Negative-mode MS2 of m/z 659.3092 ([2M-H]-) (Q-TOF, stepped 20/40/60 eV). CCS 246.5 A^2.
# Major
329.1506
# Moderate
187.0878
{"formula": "C18H22N2O4", "precursor_ion": "C36H43N4O8-", "fragments": "329.1506 C18H21N2O4-, 187.0878 C11H11N2O-", "rdbe": "9", "groups": "carboxylic acid, amide, benzene ring, indole", "name": "2-[4-(1-ethyl-1H-indole-3-amido)oxan-4-yl]acetic acid", "smiles": "C1(CC(=O)O)(NC(=O)c2cn(CC)c3ccccc23)CCOCC1"}
